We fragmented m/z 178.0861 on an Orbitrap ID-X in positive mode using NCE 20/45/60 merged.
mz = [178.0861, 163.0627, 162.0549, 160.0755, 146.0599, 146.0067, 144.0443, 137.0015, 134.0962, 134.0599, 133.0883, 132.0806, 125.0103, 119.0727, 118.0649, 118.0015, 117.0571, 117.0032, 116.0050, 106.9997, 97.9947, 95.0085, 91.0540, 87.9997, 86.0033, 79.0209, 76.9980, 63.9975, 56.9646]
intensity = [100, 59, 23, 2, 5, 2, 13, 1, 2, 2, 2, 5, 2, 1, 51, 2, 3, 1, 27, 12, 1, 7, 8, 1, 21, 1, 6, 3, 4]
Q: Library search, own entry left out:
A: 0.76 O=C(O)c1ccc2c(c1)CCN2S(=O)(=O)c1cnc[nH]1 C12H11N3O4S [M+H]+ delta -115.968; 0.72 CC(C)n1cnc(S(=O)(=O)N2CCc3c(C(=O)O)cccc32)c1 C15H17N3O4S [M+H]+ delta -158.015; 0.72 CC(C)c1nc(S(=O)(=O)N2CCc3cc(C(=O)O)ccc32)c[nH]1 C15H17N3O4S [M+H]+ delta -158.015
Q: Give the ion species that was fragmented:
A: [M+H]+
Q: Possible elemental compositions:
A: C10H11NO2 (-0.9 ppm), C5H12ClN5 (+4.0 ppm)
Q: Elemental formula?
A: C10H11NO2
Q: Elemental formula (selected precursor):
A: C10H12NO2+
Q: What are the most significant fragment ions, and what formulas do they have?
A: 163.0627 C9H9NO2+, 162.0549 C9H8NO2+, 144.0443 C9H6NO+, 118.0649 C8H8N+, 91.0540 C7H7+
Q: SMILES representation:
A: CN1CCc2cc(C(=O)O)ccc21
